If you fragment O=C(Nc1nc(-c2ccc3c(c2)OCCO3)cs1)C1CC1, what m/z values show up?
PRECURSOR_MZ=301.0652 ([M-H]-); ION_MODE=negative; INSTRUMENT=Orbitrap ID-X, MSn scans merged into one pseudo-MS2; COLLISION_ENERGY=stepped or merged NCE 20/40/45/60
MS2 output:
{57.9756, 2}; {109.0406, 18}; {115.0302, 3}; {143.0250, 11}; {146.0244, 7}; {158.0121, 3}; {159.0199, 13}; {171.0199, 12}; {172.0278, 29}; {177.0124, 8} (C8H5N2OS-); {177.9967, 8}; {203.9994, 2} (C9H4N2O2S-); {205.0077, 77} (C9H5N2O2S-); {245.0387, 4} (C12H9N2O2S-); {271.0542, 2} (C14H11N2O2S-); {273.0338, 37} (C13H9N2O3S-); {301.0652, 100} (C15H13N2O3S-)
